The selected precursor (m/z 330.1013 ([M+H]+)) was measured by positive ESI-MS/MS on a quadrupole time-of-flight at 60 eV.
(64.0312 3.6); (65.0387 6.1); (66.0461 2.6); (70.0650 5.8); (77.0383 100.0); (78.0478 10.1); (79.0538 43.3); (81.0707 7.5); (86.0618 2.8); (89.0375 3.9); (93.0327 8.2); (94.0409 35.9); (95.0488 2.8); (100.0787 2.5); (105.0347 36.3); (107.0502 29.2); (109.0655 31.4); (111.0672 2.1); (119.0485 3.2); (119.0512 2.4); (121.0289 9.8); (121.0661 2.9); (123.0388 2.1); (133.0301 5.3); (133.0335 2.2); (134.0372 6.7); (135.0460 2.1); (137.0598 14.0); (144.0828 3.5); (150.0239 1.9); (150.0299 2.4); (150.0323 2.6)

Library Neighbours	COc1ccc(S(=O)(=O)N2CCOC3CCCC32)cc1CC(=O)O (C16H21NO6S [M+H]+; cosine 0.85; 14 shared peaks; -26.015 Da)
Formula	C14H19NO6S
Fragments	137.0598 C8H9O2+, 121.0289 C7H5O2+, 109.0655 C7H9O+, 107.0502 C7H7O+, 105.0347 C7H5O+, 79.0538 C6H7+, 78.0478 C6H6+, 77.0383 C6H5+
Rdbe	6
Smiles	COc1ccc(S(=O)(=O)N2CCOCC2C)cc1CC(=O)O
